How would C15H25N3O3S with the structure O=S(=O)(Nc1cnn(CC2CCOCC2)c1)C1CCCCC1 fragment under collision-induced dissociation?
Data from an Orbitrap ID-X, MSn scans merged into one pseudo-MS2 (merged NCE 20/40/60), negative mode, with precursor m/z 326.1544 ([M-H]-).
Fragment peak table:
326.1543:999[C15H24N3O3S-] 63.9620:650[O2S-] 61.9700:60[NOS-] 147.0481:49[C6H11O2S-] 227.0732:48 242.0603:41[C9H12N3O3S-] 180.1136:21[C9H14N3O-] 143.9870:21[C3H2N3O2S-]
